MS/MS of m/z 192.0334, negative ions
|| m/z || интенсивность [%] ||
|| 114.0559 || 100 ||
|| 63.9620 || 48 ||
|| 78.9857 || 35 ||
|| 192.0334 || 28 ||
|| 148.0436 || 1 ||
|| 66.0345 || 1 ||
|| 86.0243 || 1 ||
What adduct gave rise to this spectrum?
[M-H]-
Which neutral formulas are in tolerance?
C9H8ClN3 (0.0 ppm), C6H11NO4S (-1.0 ppm), C7H4FN5O (+3.6 ppm), C5H9FN3O2P (-5.0 ppm)
Composition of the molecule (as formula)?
C6H11NO4S
Fragment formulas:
114.0559 C5H8NO2-; 78.9857 CH3O2S-; 63.9620 O2S-
The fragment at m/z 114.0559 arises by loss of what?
CH2O2S
Rings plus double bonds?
2
Which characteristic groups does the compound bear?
carboxylic acid, sulfonamide, pyrrolidine
Structure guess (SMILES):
O=C(O)C1CCCN1S(C)(=O)=O
Which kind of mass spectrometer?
Orbitrap ID-X
Which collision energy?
merged NCE 20/30/60
